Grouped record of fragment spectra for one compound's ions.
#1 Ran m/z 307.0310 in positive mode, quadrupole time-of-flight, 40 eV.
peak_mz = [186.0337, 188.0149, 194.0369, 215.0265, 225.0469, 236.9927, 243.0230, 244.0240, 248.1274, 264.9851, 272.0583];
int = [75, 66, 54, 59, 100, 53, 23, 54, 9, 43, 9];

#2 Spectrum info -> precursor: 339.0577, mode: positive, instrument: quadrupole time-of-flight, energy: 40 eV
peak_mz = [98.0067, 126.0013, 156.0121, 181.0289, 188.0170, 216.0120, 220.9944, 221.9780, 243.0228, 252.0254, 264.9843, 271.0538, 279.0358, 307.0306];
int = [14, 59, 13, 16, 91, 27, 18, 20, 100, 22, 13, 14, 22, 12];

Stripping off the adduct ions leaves 338.0499 from 307.0310 as [M+H-CH3OH]+; 338.0504 from 339.0577 as [M+H]+.
- Chemical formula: C15H15ClN2O3S
- Exercise: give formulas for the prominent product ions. from the [M+H-CH3OH]+ precursor, 264.9851 C11H6ClN2O2S+; 243.0230 C12H7N2O2S+; 225.0469 C13H9N2S+; 194.0369 C10H9ClNO+
- SMILES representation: COCc1ncsc1C(=O)N1CC(C)Oc2c(Cl)cccc21
